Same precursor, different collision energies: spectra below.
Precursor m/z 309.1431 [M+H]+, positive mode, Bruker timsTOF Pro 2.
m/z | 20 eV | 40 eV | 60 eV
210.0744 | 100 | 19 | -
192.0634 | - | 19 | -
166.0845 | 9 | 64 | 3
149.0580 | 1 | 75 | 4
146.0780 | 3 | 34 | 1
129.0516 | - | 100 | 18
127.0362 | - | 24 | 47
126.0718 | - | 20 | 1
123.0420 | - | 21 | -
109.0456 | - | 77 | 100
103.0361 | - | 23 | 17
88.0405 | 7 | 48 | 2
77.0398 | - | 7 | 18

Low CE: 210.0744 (C8H11F3NO2+) most intense. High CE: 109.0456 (C4H7F2O+) most intense.
1. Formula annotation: C13H19F3N2O3
2. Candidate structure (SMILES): O=C(NC1C2COCC21)N1CCCC(O)(C(F)(F)F)CC1
